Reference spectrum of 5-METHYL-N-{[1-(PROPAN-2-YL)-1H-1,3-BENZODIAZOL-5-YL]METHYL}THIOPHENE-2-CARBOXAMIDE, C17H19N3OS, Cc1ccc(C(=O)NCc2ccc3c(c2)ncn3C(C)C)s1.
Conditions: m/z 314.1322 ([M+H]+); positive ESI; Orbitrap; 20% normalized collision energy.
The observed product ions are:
m/z,intensity,annotation
131.0604,3,C8H7N2+
272.0855,14,C14H14N3OS+
314.1322,100,C17H20N3OS+
